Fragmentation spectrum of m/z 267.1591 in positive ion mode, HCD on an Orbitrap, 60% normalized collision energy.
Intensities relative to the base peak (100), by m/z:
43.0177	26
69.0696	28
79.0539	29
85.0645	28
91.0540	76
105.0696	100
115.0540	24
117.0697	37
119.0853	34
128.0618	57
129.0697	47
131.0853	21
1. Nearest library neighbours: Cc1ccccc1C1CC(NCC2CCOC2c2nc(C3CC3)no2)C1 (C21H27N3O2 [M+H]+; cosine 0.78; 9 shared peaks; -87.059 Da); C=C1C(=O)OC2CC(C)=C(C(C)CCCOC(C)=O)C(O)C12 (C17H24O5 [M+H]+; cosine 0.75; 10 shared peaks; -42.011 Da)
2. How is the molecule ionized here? [M+H]+
3. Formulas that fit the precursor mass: C15H22O4 (+0.1 ppm), C8H22N6O2S (-2.5 ppm), C12H23FO5 (-4.2 ppm), C16H18N4 (-5.0 ppm); 7 CHNOPSFCl formulas within 5 ppm
4. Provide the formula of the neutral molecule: C15H22O4
5. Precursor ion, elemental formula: C15H23O4+
6. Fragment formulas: 129.0697 C10H9+, 128.0618 C10H8+, 119.0853 C9H11+, 117.0697 C9H9+, 105.0696 C8H9+, 91.0540 C7H7+, 79.0539 C6H7+, 69.0696 C5H9+
7. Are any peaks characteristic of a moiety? 69.0696 = prenyl cation
8. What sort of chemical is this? Terpene lactones
9. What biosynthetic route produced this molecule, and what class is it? Terpenoids; Sesquiterpenoids; Germacrane sesquiterpenoids
10. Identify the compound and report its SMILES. C=C1C(=O)OC2CC(C)=C(C(C)CCCO)C(O)C12
11. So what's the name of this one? britannilactone
